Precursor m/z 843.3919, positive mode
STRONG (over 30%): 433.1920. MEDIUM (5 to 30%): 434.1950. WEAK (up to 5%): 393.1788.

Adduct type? [2M+Na]+. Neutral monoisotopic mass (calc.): 410.2017. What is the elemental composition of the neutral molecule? C21H28F2N2O4. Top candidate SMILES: O=C(C1CCCN1C(=O)c1ccccc1OC(F)F)N1CCC(CCCO)CC1. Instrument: Bruker timsTOF Pro 2. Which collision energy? 20/40/60 eV combined. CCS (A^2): 264.2.
